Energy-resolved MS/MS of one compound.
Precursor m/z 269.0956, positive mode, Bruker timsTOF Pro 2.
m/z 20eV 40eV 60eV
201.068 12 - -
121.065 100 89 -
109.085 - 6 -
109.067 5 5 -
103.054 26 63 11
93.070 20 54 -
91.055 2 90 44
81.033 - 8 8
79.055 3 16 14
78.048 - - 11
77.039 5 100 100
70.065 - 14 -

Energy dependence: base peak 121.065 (C8H9O+) at low CE -> 77.039 (C6H5+) at high CE.
1. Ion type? [M+H]+
2. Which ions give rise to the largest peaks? 201.068 C8H13N2O2S+; 121.065 C8H9O+; 103.054 C8H7+; 93.070 C7H9+; 91.055 C7H7+; 79.055 C6H7+; 78.048 C6H6+; 77.039 C6H5+
3. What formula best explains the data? C12H16N2O3S
4. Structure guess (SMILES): N#CCCCS(=O)(=O)N1CCCC1c1ccco1
